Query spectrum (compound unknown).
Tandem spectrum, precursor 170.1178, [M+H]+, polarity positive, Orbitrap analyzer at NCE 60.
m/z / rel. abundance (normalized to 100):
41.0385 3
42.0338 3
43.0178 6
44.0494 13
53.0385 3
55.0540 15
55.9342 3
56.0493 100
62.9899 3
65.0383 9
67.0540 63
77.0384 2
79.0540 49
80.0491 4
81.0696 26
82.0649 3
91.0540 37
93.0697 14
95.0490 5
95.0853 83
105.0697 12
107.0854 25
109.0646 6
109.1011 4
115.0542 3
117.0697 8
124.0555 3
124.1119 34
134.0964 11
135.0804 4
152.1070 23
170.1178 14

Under [M+H]+, neutral M equals 170.1178 - 1.0073 = 169.1105 Da.
Formula: C9H15NO2 | error +1.4 ppm | RDBE 3 | only hit within 5 ppm
Assigned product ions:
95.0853 C7H11+, loss of C2H5NO2
91.0540 C7H7+, loss of C2H9NO2
79.0540 C6H7+, loss of C3H9NO2
67.0540 C5H7+, loss of C4H9NO2
56.0493 C3H6N+, loss of C6H10O2
The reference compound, O=C(O)C1C2CCCC1CNC2, has the formula C9H15NO2.
